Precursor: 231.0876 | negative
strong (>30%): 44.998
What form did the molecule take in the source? [M+HCOO]-. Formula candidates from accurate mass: C9H14O4 (+1.0 ppm). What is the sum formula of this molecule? C9H14O4. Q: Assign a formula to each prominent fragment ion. 44.998 CHO2-. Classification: Dihydrofurans / Furanones. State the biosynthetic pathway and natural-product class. Polyketides / Linear polyketides / Acetogenins. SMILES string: CC(O)CC1=CC(C(C)O)OC1=O. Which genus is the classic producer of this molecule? Aspergillus. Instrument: Orbitrap ID-X. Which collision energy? NCE 60%.
